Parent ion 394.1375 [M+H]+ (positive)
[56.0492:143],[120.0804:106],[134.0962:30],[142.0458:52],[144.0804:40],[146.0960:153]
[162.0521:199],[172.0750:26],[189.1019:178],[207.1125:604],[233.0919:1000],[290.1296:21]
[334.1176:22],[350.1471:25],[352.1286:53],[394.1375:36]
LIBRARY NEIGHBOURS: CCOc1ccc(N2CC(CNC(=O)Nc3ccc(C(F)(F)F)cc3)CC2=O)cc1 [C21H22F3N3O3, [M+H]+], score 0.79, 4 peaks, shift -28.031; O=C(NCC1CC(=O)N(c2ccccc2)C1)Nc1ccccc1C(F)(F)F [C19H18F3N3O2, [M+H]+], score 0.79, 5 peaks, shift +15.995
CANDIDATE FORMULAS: C19H18F3N3O3 (+0.5 ppm), C15H22F6NO2P (+2.5 ppm), C16H20ClN7O3 (-3.5 ppm), C13H23N5O7S (-4.1 ppm), C11H17F2N9O5 (-4.7 ppm); 71 CHNOPSFCl formulas within 5 ppm
FORMULA: C19H18F3N3O3
RDBE: 11
SMILES: Cc1ccc(N2CC(CNC(=O)Nc3ccccc3C(F)(F)F)OC2=O)cc1
INSTRUMENT: Orbitrap ID-X
COLLISION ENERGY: NCE 20
